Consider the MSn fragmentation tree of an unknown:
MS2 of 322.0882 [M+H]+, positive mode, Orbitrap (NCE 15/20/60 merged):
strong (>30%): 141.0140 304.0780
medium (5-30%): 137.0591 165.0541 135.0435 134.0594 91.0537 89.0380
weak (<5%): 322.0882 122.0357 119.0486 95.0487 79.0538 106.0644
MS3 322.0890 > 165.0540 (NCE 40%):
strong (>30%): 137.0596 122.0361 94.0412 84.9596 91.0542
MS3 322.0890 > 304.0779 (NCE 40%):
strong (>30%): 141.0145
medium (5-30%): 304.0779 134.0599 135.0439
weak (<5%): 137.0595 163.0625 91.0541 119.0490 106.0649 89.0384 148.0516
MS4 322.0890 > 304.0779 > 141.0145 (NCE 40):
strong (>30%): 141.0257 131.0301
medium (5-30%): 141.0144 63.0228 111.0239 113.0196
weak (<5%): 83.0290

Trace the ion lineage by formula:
C16H14F2NO4+ -(C7H5F2NO)-> C9H9O3+
C16H14F2NO4+ -(H2O)-> C16H12F2NO3+ -(C9H9NO2)-> C7H3F2O+
Formula: C16H13F2NO4
Smiles: COc1cc(CNC(=O)c2cc(F)ccc2F)ccc1C(=O)O
Name: 4-{[(2,5-difluorophenyl)formamido]methyl}-2-methoxybenzoic acid
